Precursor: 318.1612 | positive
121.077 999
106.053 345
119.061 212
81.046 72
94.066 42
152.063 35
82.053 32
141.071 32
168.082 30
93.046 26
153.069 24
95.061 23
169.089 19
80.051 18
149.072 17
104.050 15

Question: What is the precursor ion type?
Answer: [M+H]+
Question: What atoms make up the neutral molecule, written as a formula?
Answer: C20H19N3O
Question: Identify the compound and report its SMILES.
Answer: O=C(Nc1ccc(-c2ccccc2)cc1)C1CCn2ccnc2C1
Question: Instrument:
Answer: Bruker timsTOF Pro 2
Question: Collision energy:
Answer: 60 eV
